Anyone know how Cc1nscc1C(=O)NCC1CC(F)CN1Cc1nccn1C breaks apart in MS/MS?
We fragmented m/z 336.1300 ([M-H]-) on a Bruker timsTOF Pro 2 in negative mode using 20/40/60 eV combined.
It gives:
98.007 28 C4H4NS-
217.109 3 C11H13N4O-
256.144 6
316.125 100 C15H18N5OS-
336.131 11 C15H19FN5OS-
Ion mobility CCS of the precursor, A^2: 189.0
